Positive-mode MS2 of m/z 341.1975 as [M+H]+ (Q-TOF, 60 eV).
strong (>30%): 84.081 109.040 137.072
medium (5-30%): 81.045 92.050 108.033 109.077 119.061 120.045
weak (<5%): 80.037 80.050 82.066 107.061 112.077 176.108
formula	C19H24N4O2
smiles	CCCc1[nH]ncc1C(=O)N1CCCC(C(=O)Nc2ccccc2)C1
name	N-phenyl-1-(5-propyl-1H-pyrazole-4-carbonyl)piperidine-3-carboxamide
